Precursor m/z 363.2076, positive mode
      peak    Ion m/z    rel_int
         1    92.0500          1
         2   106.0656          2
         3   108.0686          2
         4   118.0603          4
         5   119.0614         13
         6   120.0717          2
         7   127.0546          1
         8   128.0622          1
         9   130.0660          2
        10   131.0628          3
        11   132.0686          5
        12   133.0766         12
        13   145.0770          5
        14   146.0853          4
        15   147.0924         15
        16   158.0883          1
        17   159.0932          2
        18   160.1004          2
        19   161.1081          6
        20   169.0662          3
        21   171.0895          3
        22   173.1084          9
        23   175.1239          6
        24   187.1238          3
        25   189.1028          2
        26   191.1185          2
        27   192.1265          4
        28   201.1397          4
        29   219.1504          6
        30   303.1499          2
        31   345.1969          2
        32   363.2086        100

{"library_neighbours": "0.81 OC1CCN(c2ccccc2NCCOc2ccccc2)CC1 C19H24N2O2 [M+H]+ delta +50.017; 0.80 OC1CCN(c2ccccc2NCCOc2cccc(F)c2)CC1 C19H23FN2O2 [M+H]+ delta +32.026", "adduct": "[M+H]+", "candidate_formulas": "C21H31O3P (-2.1 ppm), C23H26N2O2 (+2.5 ppm), C15H27F5N2O2 (+2.9 ppm), C12H28F2N4O6 (+7.3 ppm), C20H27F5 (-8.2 ppm); 42 CHNOPSFCl formulas within 10 ppm", "formula": "C23H26N2O2", "name": "1-(2-{[2-(naphthalen-2-yloxy)ethyl]amino}phenyl)piperidin-4-ol", "smiles": "c1(NCCOc2ccc3ccccc3c2)ccccc1N1CCC(O)CC1", "instrument": "Bruker timsTOF Pro 2", "collision_energy": "20/40/60 eV combined", "ccs": "186.8"}
